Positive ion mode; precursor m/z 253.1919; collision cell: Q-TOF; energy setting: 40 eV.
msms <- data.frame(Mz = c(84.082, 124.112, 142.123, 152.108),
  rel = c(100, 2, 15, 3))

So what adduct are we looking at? [M+H]+. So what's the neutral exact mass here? 252.1838. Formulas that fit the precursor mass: C7H24N8S (+0.6 ppm), C14H24N2O2 (+3.4 ppm), C7H21FN8O (+9.5 ppm); 5 CHNOPSFCl formulas within 10 ppm. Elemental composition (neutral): C14H24N2O2. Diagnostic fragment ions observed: 84.082 = tetrahydropyridinium (piperidine type). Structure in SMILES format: O=C(C1CCCCN1)N1CC2CCCC(C1)C2O.
